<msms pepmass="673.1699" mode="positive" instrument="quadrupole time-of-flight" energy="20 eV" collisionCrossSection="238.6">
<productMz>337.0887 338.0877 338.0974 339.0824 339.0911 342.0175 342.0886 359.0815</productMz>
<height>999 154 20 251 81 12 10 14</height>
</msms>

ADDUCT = [2M+H]+
FORMULA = C15H17ClN4OS
FRAGMENTS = 337.0887 C15H18ClN4OS+
